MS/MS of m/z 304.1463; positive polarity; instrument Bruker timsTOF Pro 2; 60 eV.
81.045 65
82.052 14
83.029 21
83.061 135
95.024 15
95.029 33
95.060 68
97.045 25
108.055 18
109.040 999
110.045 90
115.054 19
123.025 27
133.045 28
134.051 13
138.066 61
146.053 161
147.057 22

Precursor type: [M+H]+
Anyone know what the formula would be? C16H18FN3O2
Lost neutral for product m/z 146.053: C6H12N3O2
2D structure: Cn1nccc1C(=O)NCC1CCOC1c1ccc(F)cc1
